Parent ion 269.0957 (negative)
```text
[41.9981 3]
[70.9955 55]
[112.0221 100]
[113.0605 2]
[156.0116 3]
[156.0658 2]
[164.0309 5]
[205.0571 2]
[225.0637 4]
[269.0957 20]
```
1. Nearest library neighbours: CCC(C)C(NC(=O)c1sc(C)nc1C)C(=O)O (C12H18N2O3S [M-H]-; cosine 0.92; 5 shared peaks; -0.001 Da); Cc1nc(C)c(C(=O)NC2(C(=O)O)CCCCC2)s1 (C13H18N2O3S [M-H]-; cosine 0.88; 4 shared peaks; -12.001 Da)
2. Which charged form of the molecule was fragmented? [M-H]-
3. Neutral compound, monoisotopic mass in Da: 270.1038
4. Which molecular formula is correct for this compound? C12H18N2O3S
5. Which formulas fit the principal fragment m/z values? 112.0221 C5H6NS-; 41.9981 CNO-
6. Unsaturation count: 5
7. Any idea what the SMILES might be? Cc1nc(C)c(C(=O)NC(C)(C(=O)O)C(C)C)s1
8. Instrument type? Orbitrap ID-X
9. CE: NCE 30
